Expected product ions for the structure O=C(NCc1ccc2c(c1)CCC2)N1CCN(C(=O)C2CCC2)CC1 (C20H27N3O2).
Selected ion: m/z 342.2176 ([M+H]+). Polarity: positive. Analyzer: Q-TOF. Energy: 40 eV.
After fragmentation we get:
FAINT, up to 5% at m/z 116.063 [C9H8+], 129.070 [C10H9+].
MODERATE, 5 to 30% at m/z 87.092 [C4H11N2+], 91.054 [C7H7+].
INTENSE, over 30% at m/z 131.086 [C10H11+].
Ion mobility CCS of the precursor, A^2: 185.8
